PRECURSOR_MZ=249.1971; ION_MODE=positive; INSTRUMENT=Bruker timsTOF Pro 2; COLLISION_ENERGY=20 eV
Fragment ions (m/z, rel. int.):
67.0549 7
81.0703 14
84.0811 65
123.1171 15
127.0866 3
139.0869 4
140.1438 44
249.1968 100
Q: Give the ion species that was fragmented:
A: [M+H-H2O]+
Q: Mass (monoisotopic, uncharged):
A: 266.1994
Q: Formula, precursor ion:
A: C15H25N2O+
Q: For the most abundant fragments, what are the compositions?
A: 140.1438 C9H18N+; 139.0869 C7H11N2O+; 123.1171 C9H15+; 84.0811 C5H10N+; 81.0703 C6H9+; 67.0549 C5H7+
Q: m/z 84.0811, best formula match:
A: C5H10N+
Q: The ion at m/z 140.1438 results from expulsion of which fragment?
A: C6H7NO
Q: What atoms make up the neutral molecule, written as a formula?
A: C15H26N2O2
Q: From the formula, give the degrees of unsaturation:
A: 4
Q: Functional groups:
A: alcohol, urea
Q: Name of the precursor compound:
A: 3-(2-cyclohexylcyclopropyl)-1-(2-cyclopropyl-2-hydroxyethyl)urea
Q: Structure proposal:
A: O=C(NCC(O)C1CC1)NC1CC1C1CCCCC1
